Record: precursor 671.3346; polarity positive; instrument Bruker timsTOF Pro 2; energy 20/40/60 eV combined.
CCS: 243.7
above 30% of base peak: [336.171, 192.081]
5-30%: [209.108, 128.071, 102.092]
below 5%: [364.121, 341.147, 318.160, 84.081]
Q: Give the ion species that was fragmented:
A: [2M+H]+
Q: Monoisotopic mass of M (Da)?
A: 335.1634
Q: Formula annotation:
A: C20H21N3O2
Q: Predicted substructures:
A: alcohol, nitrile, urea, benzene ring, pyrrolidine
Q: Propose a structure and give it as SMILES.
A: N#Cc1ccccc1-c1ccc(CNC(=O)N2CCCC2CO)cc1
